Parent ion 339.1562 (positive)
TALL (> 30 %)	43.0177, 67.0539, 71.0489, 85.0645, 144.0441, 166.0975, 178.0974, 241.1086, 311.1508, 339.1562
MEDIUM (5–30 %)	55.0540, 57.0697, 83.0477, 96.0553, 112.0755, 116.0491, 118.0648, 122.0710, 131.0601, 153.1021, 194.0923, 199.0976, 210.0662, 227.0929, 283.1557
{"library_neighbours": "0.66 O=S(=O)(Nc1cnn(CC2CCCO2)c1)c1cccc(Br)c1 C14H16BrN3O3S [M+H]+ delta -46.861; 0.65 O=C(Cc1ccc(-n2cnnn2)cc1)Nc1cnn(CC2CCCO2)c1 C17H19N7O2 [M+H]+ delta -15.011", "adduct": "[M+H]+", "formula": "C17H18N6O2", "precursor_ion": "C17H19N6O2+", "fragments": "178.0974 C9H12N3O+, 166.0975 C8H12N3O+, 118.0648 C8H8N+, 85.0645 C5H9O+, 71.0489 C4H7O+, 67.0539 C5H7+, 57.0697 C4H9+, 43.0177 C2H3O+", "diagnostic_ions": "57.0697 = butyl cation", "rdbe": "12", "smiles": "C(C1CCCO1)n1cc(NC(=O)c2cn(-c3ccccc3)nn2)cn1", "instrument": "Orbitrap ID-X", "collision_energy": "stepped or merged NCE 20/30/60"}
